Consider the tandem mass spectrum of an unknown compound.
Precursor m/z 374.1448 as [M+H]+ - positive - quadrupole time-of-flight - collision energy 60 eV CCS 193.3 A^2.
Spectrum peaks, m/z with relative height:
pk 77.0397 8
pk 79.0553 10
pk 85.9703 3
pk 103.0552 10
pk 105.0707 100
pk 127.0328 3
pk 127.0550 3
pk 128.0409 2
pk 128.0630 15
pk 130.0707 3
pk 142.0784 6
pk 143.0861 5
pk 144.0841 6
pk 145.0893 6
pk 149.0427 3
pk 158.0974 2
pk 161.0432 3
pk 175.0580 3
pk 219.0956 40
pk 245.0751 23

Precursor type [M+H]+; M(neutral) = 374.1448 - 1.0073 = 373.1375 Da.
Accurate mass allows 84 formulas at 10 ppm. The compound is C18H20FN5OS (+0.7 ppm, 11 rings plus double bonds).
Identify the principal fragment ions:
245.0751 C13H13N2OS+, loss of C5H8FN3
219.0956 C12H15N2S+, loss of C6H6FN3O
145.0893 C5H10FN4+, loss of C13H11NOS
128.0630 C5H7FN3+, loss of C13H14N2OS
127.0328 C5H7N2S+, loss of C13H14FN3O
Product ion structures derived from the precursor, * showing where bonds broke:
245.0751 *C(=O)Nc1nc(C)c(Cc2cccc(C)c2)s1
219.0956 *Nc1nc(C)c(Cc2cccc(C)c2)s1
128.0630 *Nc1cnn(CCF)c1
127.0328 *Cc1sc(N*)nc1C
Formula C18H20FN5OS - structure Cc1cccc(Cc2sc(NC(=O)Nc3cnn(CCF)c3)nc2C)c1.
